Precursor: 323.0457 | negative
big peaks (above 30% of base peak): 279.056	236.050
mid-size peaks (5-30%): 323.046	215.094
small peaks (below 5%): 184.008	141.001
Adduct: [M-H]-
Formula: C12H12N4O5S
Precursor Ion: C12H11N4O5S-
Fragments: 279.056 C11H11N4O3S-; 236.050 C10H10N3O2S-
Name: 4-(4-carbamoylbenzenesulfonamido)-1-methyl-1H-pyrazole-5-carboxylic acid
Smiles: Cn1ncc(NS(=O)(=O)c2ccc(C(N)=O)cc2)c1C(=O)O
Instrument: Bruker timsTOF Pro 2
Collision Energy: 20 eV
Ccs: 158.1
